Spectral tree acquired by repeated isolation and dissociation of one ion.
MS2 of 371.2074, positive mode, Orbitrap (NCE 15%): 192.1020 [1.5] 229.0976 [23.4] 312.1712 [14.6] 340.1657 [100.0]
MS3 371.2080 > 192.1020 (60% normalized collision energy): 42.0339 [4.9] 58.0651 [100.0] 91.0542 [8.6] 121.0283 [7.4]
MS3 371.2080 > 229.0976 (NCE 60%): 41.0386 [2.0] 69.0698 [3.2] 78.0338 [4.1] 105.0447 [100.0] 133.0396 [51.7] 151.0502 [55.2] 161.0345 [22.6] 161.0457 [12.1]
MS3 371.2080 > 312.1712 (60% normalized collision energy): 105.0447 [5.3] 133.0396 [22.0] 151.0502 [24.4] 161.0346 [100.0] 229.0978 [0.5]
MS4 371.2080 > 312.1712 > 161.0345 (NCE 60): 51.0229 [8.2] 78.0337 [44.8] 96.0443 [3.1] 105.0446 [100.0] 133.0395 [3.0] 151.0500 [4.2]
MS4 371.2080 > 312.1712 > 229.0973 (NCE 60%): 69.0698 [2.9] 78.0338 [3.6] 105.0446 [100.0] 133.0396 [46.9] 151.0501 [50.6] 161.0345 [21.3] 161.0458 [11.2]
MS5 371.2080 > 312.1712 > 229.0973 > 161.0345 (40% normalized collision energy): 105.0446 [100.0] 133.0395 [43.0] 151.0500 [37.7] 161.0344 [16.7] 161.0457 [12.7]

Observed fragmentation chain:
C20H27N4O3+ -(C7H14N2O)-> C13H13N2O2+
C20H27N4O3+ -(C2H5NO)-> C18H22N3O2+ -(C10H17N)-> C8H5N2O2+
C20H27N4O3+ -(C2H5NO)-> C18H22N3O2+ -(C5H9N)-> C13H13N2O2+ -(C5H8)-> C8H5N2O2+
Question: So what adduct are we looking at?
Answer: [M+H]+
Question: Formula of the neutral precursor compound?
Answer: C20H26N4O3
Question: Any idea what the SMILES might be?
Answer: CNC(=O)C1CCCCN1C(=O)c1ccc2c(c1)[nH]c(=O)n2C1CCCC1
